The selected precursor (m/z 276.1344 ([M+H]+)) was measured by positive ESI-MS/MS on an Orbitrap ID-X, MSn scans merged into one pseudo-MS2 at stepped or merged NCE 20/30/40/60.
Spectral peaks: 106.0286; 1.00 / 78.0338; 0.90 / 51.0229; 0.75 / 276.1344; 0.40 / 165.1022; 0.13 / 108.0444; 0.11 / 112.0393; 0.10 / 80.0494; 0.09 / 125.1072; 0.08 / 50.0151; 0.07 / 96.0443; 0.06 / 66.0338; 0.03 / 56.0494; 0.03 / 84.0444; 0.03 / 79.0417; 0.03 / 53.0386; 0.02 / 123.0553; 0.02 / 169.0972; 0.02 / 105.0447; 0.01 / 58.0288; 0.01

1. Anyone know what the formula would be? C14H17N3O3
2. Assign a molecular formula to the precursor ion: C14H18N3O3+
3. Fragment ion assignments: 165.1022 C9H13N2O+; 125.1072 C7H13N2+; 112.0393 C5H6NO2+; 108.0444 C6H6NO+; 106.0286 C6H4NO+; 80.0494 C5H6N+; 78.0338 C5H4N+; 51.0229 C4H3+
4. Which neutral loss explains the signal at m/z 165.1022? C5H5NO2
5. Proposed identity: N-(1-methyl-2,5-dioxopyrrolidin-3-yl)-N-propylpyridine-3-carboxamide
6. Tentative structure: CCCN(C(=O)c1cccnc1)C1CC(=O)N(C)C1=O
